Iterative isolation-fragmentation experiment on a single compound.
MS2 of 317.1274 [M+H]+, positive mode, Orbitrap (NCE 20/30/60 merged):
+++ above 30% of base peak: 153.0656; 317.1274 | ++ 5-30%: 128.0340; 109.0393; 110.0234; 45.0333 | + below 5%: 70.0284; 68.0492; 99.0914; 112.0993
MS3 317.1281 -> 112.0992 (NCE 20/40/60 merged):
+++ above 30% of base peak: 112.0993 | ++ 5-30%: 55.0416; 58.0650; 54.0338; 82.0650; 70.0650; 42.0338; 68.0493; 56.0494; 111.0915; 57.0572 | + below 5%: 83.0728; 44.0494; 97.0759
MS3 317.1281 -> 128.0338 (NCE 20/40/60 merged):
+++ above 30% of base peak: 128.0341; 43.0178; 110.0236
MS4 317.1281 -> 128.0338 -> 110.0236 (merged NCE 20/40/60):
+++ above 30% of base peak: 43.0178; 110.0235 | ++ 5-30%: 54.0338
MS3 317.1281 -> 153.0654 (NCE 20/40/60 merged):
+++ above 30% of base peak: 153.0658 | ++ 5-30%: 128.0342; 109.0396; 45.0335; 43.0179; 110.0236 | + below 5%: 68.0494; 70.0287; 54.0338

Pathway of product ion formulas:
C12H21N4O4S+ -(C6H9N2O4S)-> C6H12N2+
C12H21N4O4S+ -(C5H12N2O2S)-> C7H9N2O2+
What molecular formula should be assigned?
C12H20N4O4S
Canonical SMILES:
Cc1cc(C(=O)NCCN2CCN(S(C)(=O)=O)CC2)no1
